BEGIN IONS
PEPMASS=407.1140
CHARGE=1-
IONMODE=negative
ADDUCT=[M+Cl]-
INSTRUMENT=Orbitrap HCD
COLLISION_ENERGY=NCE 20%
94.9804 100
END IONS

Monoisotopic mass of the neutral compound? 372.1447. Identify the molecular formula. C19H16N8O. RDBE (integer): 16.
